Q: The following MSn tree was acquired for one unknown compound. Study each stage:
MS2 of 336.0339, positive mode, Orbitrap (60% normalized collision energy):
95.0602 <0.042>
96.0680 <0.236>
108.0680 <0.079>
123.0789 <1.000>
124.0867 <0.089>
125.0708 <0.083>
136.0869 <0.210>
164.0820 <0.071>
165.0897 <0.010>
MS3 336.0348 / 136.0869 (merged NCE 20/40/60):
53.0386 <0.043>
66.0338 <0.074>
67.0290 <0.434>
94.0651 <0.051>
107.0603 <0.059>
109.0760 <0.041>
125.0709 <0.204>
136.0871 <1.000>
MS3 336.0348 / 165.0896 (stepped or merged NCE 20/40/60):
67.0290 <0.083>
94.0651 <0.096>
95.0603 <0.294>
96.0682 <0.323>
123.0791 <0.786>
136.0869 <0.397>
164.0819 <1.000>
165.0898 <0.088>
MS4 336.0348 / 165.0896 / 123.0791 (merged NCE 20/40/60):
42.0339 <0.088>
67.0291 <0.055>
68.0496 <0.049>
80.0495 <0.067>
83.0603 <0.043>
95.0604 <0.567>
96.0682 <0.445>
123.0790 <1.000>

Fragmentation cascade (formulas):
C14H15BrN3O2+, minus C7H5BrO2 gives C7H10N3+
C14H15BrN3O2+, minus C6H4BrO gives C8H11N3O+, minus C2H2O gives C6H9N3+
adduct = [M+H]+
formula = C14H14BrN3O2
smiles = O=C(COc1ccc(Br)cc1)Nc1nc(C)cc(C)n1
